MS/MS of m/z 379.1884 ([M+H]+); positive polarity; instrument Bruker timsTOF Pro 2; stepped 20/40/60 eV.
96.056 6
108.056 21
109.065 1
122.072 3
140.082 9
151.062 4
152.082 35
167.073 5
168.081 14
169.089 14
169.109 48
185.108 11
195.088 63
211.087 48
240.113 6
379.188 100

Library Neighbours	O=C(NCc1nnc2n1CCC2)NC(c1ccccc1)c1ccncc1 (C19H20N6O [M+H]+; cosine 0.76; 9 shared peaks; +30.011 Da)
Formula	C20H22N6O2
Groups	urea; benzene ring; pyridine
Smiles	O=C(NCc1ccc(-c2ccncc2)cc1)NCc1nnc2n1CCOCC2
